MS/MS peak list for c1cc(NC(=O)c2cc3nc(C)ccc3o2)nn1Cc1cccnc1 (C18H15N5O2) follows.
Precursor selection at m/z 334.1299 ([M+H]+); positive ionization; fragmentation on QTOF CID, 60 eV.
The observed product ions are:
92.0500 100
134.0602 15
65.0394 11
104.0502 11
77.0390 10
133.0528 7
79.0545 5
160.0391 5
106.0649 5
122.0348 4
CCS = 171.3
